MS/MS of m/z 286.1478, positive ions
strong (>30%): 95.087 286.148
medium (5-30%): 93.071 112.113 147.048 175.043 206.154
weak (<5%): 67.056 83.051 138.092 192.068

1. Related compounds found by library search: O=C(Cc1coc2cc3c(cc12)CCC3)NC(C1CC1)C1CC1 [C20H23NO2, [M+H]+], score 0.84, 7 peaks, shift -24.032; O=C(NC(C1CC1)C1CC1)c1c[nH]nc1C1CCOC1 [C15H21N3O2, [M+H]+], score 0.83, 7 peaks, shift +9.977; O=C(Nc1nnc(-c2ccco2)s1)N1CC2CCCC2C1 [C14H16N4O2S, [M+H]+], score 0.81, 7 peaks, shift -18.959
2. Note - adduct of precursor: [M+H]+
3. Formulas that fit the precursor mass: C14H21ClFN3 (-1.0 ppm), C14H23NO3S (+2.3 ppm), C15H16FN5 (+5.4 ppm), C11H21F2NO5 (+6.1 ppm); 17 CHNOPSFCl formulas within 10 ppm
4. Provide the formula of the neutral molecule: C14H23NO3S
5. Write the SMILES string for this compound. CS(=O)(=O)CC1(CC(=O)NC(C2CC2)C2CC2)CC1
6. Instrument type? Bruker timsTOF Pro 2
7. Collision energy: 20 eV
8. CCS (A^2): 165.6
